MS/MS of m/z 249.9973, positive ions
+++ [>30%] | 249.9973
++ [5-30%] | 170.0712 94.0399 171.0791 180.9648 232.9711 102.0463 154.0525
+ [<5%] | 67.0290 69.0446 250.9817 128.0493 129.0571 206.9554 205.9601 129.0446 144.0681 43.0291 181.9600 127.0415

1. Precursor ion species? [M+H]+
2. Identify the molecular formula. C10H8BrN3
3. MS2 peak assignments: 232.9711 C10H6BrN2+, 171.0791 C10H9N3+, 170.0712 C10H8N3+, 154.0525 C10H6N2+, 94.0399 C4H4N3+
4. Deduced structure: Nc1nccc(-c2ccc(Br)cc2)n1
5. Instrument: Orbitrap ID-X, MSn scans merged into one pseudo-MS2
6. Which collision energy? stepped or merged NCE 20/40/60
